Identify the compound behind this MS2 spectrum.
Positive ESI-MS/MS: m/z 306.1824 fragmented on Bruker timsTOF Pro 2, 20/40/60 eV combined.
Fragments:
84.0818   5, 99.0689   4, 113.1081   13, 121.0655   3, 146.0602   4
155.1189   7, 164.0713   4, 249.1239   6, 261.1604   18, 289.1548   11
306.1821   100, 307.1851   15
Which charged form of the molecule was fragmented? [M+H]+. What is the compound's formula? C16H23N3O3. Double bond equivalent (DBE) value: 7. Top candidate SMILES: CC1CN(C(=O)COc2ccc(CC(N)=O)cc2)CC(C)N1.
